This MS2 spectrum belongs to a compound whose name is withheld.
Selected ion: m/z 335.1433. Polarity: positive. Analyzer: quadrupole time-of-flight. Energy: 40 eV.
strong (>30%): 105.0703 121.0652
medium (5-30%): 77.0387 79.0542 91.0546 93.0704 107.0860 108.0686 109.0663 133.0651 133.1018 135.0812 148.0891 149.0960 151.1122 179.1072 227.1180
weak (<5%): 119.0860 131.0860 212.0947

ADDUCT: [M+H]+
FORMULA: C17H22N2O3S
NAME: 2-methoxy-4-methyl-N-(3-methylpyridin-2-yl)-5-(propan-2-yl)benzene-1-sulfonamide
SMILES: C(C)(C)c1cc(S(=O)(=O)Nc2ncccc2C)c(OC)cc1C
